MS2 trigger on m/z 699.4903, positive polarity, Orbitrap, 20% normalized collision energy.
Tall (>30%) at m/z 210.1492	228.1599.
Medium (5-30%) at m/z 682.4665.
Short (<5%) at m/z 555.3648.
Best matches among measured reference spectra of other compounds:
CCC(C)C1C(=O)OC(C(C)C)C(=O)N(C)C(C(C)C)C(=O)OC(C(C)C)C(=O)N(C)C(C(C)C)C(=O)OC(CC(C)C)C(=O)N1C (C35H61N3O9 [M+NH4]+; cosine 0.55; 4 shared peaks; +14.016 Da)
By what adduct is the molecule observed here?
[M+NH4]+
What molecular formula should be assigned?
C36H63N3O9
Which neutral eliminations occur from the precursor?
H3N (ammonia from the adduct) to 682.4665
Compound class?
Depsipeptides
Which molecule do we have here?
Enniatin A
Annotation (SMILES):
CCC(C)C1C(=O)OC(C(C)C)C(=O)N(C)C(C(C)CC)C(=O)OC(C(C)C)C(=O)N(C)C(C(C)CC)C(=O)OC(C(C)C)C(=O)N1C
